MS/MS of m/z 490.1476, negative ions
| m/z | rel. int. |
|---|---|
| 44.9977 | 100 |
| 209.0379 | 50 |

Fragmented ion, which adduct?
[M+HCOO]-
Mass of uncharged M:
445.1494
Best-fit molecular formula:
C22H27N3O3S2
Report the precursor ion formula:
C23H28N3O5S2-
Which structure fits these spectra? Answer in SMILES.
CC(C)Sc1ccc(CC(=O)NCCN2c3ccccc3N(C3CC3)S2(=O)=O)cc1
Instrument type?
Orbitrap ID-X
Collision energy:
NCE 15
